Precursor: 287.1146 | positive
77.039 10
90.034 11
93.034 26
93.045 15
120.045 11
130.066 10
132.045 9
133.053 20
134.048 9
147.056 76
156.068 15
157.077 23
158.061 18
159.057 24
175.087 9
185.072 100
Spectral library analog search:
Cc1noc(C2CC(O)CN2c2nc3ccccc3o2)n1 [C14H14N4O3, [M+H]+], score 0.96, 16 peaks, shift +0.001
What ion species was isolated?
[M+K]+
Give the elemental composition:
C14H20N2O2
Note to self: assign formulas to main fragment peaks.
185.072 C11H9N2O+; 157.077 C10H9N2+; 93.034 C6H5O+
Indicative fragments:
77.039 = phenyl
Moieties:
amide; methoxy; primary amine; benzene ring
What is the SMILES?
COc1cccc(CCNC(=O)C2(N)CCC2)c1
Which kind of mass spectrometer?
Bruker timsTOF Pro 2
Energy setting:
60 eV
